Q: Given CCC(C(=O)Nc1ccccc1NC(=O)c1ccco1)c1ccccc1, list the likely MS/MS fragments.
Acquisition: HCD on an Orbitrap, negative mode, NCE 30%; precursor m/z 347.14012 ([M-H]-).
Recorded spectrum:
strong (>30%): 201.06584
medium (5-30%): 133.04001 227.04524 347.13922
